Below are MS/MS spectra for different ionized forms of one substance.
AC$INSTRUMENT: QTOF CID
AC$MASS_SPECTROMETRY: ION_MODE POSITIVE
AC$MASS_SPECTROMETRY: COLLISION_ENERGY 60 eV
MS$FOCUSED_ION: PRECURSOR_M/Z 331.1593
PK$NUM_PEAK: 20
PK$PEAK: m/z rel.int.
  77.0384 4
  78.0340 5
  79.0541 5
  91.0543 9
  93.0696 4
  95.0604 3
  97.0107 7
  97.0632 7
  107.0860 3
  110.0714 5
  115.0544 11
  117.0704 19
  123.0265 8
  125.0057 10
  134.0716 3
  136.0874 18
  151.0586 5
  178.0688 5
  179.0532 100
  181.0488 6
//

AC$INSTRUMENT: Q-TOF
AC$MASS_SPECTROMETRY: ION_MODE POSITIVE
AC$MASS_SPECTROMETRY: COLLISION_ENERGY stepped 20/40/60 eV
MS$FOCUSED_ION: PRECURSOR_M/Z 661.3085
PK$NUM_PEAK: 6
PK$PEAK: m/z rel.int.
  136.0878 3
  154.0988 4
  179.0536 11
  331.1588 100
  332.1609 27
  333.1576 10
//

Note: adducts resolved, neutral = 330.1520 from 331.1593 as [M+H]+, 330.1506 from 661.3085 as [2M+H]+.
formula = C17H22N4OS
fragments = from the [2M+H]+ precursor, 331.1588 C17H23N4OS+, 179.0536 C10H11OS+
smiles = C1CCCCc2sc(C(=O)NC3CCc4nnc(C)n4C3)cc21
